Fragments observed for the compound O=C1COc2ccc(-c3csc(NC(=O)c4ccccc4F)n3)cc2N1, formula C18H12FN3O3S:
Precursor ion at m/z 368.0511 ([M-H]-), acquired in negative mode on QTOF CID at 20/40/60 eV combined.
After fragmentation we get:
**over 30%** 368.052 [C18H11FN3O3S-]
**5 to 30%** 348.044 [C18H10N3O3S-] 163.031 326.040 [C16H9FN3O2S-] 320.050 [C17H10N3O2S-] 95.030 [C6H4F-] 279.023 306.034 [C16H8N3O2S-]
Ion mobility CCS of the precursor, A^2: 189.8
